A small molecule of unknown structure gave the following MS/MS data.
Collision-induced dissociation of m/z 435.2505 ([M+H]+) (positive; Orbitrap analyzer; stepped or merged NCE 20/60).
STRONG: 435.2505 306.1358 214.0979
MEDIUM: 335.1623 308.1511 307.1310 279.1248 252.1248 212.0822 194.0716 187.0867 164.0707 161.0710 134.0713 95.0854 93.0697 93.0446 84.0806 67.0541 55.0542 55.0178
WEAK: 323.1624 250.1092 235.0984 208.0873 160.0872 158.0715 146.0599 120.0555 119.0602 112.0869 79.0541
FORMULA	C24H30N6O2
SMILES	C(C)c1cnn2c(Nc3cccc(NC(=O)C=C)c3)cc(N3CCCCC3CCO)nc12
NAME	CDK12-IN-E9
